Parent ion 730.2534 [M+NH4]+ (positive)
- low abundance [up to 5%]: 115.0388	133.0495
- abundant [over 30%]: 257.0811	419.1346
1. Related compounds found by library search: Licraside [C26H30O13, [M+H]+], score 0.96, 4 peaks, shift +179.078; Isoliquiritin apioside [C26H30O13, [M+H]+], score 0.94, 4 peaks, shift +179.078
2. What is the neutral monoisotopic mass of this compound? 712.2215
3. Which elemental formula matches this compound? C32H40O18
4. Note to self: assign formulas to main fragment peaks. 419.1346 C21H23O9+; 257.0811 C15H13O4+
5. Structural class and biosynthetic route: Shikimates and Phenylpropanoids > Flavonoids > Flavanones
6. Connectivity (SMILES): O=C1CC(c2ccc(OC3OC(CO)C(O)C(O)C3OC3OCC(O)(CO)C3O)cc2)Oc2cc(OC3OC(CO)C(O)C(O)C3O)ccc21
7. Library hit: Glucoquiritin apioside
8. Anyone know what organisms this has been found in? Glycyrrhiza uralensis, Glycyrrhiza inflata
9. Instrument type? Orbitrap ID-X
10. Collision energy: 15% (normalized)
